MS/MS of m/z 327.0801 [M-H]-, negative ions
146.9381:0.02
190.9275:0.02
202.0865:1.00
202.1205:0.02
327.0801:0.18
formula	C17H16N2O3S
fragments	202.0865 C12H12NO2-
smiles	O=C1OC2(CCN(C(=O)Nc3cccs3)CC2)c2ccccc21
instrument	Orbitrap ID-X
collision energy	20% (normalized)
